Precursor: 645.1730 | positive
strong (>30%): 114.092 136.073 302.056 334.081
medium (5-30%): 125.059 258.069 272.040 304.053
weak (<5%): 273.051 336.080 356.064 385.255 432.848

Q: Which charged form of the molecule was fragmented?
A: [2M+Na]+
Q: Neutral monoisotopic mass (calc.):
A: 311.0924
Q: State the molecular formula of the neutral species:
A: C15H18ClNO4
Q: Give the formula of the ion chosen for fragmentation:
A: C30H36Cl2N2NaO8+
Q: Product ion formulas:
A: 334.081 C15H18ClNNaO4+, 136.073 C6H11NNaO+, 125.059 C7H9O2+, 114.092 C6H12NO+
Q: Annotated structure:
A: COCC1(C(=O)O)CCCN1C(=O)c1cccc(Cl)c1C
Q: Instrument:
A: Bruker timsTOF Pro 2
Q: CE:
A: 60 eV
Q: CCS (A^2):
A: 239.7
